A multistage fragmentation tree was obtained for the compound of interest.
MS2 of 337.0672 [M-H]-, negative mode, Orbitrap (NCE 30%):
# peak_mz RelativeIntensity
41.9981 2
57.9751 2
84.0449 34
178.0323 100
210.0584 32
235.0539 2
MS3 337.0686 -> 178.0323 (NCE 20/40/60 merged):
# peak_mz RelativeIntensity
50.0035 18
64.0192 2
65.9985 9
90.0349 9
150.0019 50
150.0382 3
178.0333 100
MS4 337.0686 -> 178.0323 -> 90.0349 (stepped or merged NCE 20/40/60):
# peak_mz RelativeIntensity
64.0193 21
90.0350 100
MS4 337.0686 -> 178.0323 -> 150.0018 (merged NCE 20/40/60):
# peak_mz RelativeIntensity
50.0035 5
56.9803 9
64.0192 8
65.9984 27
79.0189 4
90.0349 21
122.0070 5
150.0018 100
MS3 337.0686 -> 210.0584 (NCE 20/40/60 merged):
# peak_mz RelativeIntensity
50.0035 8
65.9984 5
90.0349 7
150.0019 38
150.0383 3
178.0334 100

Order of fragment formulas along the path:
C15H17N2O3S2- -(C6H9NO2S)-> C9H8NOS- -(C2H4)-> C7H4NOS-
C15H17N2O3S2- -(C5H5NOS)-> C10H12NO2S-
Formula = C15H18N2O3S2
Smiles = COC(=O)c1c(NC(=S)NC(=O)C2CC2)sc2c1CCCC2
Name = methyl 2-{[(cyclopropylcarbonyl)carbamothioyl]amino}-4,5,6,7-tetrahydro-1-benzothiophene-3-carboxylate
